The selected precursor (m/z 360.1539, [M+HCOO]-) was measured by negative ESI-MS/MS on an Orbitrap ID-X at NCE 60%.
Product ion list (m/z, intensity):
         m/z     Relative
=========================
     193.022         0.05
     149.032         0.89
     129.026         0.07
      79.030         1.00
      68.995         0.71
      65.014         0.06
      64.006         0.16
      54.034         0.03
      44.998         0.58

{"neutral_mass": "315.1558", "precursor_ion": "C16H21F3N3O3-", "fragments": "129.026 C5H3F2N2-; 79.030 C4H3N2-; 68.995 CF3-", "formula": "C15H20F3N3O", "rdbe": "6", "groups": "amide, pyrazole, trifluoromethyl", "smiles": "CC(NC(=O)c1cc(C(F)(F)F)nn1C)C1CC2CCC1C2"}
